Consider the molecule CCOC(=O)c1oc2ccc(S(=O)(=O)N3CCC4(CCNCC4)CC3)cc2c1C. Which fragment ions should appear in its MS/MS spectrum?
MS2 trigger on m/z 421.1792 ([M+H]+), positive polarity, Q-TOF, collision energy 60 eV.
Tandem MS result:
m/z: 231.0773 | I: 100
m/z: 175.0398 | I: 78
m/z: 203.0710 | I: 67
m/z: 96.0818 | I: 49
m/z: 203.0463 | I: 39
m/z: 82.0665 | I: 35
m/z: 110.0975 | I: 23
m/z: 124.1130 | I: 22
m/z: 108.0819 | I: 22
m/z: 174.0315 | I: 20
m/z: 131.0499 | I: 18
m/z: 147.0446 | I: 18
CCS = 221.9
